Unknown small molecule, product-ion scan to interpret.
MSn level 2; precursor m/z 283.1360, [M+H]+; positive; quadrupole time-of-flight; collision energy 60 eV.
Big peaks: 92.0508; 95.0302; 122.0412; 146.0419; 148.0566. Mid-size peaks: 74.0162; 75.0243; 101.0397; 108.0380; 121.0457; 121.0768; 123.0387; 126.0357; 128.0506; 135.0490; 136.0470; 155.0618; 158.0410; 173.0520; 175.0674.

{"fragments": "146.0419 C9H5FN+, 121.0768 C7H9N2+, 95.0302 C6H4F+, 92.0508 C6H6N+, 75.0243 C6H3+", "formula": "C16H15FN4", "rdbe": "11", "smiles": "Cc1cccnc1NCc1cnn(-c2ccc(F)cc2)c1"}
